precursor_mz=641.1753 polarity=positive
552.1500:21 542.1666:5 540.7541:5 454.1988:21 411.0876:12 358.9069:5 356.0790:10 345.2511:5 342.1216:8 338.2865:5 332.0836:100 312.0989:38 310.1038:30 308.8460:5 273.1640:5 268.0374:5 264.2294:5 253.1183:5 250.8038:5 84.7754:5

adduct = [2M+Na]+
formula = C17H15N3OS
precursor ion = C34H30N6NaO2S2+
fragments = 332.0836 C17H15N3NaOS+
smiles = CC(CCC#N)Sc1nnc(-c2ccc3ccccc3c2)o1
instrument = Bruker timsTOF Pro 2
collision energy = stepped 20/40/60 eV
ccs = 236.3
